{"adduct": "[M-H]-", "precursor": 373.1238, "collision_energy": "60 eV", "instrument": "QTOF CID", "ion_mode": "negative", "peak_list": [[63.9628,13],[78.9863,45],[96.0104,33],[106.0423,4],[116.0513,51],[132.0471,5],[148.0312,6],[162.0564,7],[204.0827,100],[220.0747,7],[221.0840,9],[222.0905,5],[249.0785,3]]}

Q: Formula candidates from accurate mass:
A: C16H23FN2O5S (-0.3 ppm), C15H29F2O2PS2 (-1.0 ppm), C19H22N2O4S (+2.8 ppm), C14H23ClN6O2S (+5.1 ppm), C23H14N6 (+8.2 ppm); 114 CHNOPSFCl formulas within 10 ppm
Q: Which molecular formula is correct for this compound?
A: C19H22N2O4S
Q: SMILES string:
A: CN(C)C(=O)C(NC(=O)c1ccc(C)c(S(C)(=O)=O)c1)c1ccccc1
